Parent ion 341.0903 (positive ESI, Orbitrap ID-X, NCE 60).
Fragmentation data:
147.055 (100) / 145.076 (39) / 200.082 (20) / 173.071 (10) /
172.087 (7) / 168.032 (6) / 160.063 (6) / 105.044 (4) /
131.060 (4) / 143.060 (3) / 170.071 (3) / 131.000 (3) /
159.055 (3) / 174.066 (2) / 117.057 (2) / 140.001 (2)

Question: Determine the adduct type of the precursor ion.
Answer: [M+H]+
Question: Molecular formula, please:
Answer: C16H13ClN6O
Question: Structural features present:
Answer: aniline nitrogen, pyridine, pyrimidine, aryl chloride
Question: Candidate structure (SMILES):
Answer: O=c1ccc(-c2ccncc2)nn1C1CN(c2ncc(Cl)cn2)C1
